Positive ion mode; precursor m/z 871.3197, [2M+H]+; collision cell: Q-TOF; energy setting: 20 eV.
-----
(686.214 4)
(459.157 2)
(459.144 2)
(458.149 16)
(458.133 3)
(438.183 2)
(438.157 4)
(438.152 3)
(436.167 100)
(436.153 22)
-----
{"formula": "C19H25N5O5S"}
